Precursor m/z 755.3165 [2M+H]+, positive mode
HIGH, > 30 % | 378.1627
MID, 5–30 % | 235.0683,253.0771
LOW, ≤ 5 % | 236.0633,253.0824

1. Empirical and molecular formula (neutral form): C19H21F2N3O3
2. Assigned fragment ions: 378.1627 C19H22F2N3O3+, 235.0683 C12H9F2N2O+
3. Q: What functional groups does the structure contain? ester; amide; benzene ring; pyrazole; aryl fluoride
4. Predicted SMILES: Cc1nn(-c2ccc(F)cc2F)c(C)c1C(=O)OCC(=O)NC1CCCC1
5. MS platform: Bruker timsTOF Pro 2
6. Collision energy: 20/40/60 eV combined
7. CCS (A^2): 274.0
